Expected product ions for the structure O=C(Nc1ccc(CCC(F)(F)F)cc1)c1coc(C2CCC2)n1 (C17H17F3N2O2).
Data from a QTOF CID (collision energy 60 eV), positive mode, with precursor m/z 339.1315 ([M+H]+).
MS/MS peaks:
30-100%: [67.0553 / 109.0453 / 122.0244 [C6H4NO2+] / 122.0606 / 150.0556 [C8H8NO2+]]
5-30%: [65.0393 / 77.0393 / 78.0346 / 83.0298 / 93.0583 / 94.0296 / 94.0656 [C6H8N+] / 168.0672 / 212.0681 / 265.0958 [C14H12F3N2+] / 293.0915 [C15H12F3N2O+]]
